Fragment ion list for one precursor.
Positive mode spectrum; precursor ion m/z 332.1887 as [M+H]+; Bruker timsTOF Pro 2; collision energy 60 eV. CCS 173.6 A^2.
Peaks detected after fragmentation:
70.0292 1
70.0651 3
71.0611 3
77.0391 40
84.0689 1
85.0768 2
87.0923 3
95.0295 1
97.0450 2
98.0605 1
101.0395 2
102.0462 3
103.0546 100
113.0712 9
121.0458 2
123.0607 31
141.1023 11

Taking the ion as [M+H]+, the neutral mass is 332.1887 - 1.0073 = 331.1814 Da.
Taking C17H22FN5O from the 25 candidates at 10 ppm (+1.8 ppm error, RDBE 9).
Reading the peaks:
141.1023 C7H13N2O+, loss of C10H10FN3
123.0607 C8H8F+, loss of C9H15N5O
113.0712 C5H9N2O+, loss of C12H14FN3
103.0546 C8H7+, loss of C9H16FN5O
87.0923 C4H11N2+, loss of C13H12FN3O
77.0391 C6H5+, loss of C11H18FN5O; phenyl
Fragment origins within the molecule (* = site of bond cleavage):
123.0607 *C(C)c1ccccc1F
113.0712 *C(=O)N1CCN(*)CC1
103.0546 *c1ccccc1C(*)C
87.0923 *N1CCN(*)CC1
Conclusion: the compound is CC(c1ccccc1F)N1CCN(C(=O)CCn2cncn2)CC1, formula C17H22FN5O.
